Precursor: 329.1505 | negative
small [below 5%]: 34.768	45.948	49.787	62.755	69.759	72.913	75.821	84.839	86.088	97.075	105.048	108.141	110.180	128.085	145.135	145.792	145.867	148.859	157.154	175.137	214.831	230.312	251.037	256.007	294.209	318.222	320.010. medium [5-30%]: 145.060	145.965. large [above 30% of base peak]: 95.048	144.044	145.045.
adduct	[M-H]-
formula	C18H22N2O4
precursor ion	C18H21N2O4-
fragments	144.044 C9H6NO-, 95.048 C6H7O-
smiles	O=C(O)CCC1CCN(C(=O)CN2Cc3ccccc3C2=O)CC1
instrument	Bruker timsTOF Pro 2
collision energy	60 eV
ccs	187.6
